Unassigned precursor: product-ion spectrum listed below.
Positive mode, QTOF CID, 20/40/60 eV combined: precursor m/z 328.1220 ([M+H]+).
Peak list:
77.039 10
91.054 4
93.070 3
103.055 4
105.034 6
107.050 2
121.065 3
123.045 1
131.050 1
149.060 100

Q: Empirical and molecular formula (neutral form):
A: C15H21NO5S
Q: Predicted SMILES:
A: CCN(CC)C(=O)CS(=O)(=O)Cc1cccc2c1OCCO2
